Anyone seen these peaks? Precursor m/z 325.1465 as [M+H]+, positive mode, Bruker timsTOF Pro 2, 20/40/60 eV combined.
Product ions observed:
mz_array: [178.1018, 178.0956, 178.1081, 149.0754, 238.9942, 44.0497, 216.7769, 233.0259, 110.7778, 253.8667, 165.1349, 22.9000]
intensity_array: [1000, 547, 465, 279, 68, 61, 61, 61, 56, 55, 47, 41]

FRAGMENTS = 178.1018 C11H13FN+, 149.0754 C10H10F+, 44.0497 C2H6N+
FORMULA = C18H17FN4O
RDBE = 12
NAME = 2-(5-{[2-(4-fluorophenyl)pyrrolidin-1-yl]methyl}-1,2,4-oxadiazol-3-yl)pyridine
SMILES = Fc1ccc(C2CCCN2Cc2nc(-c3ccccn3)no2)cc1
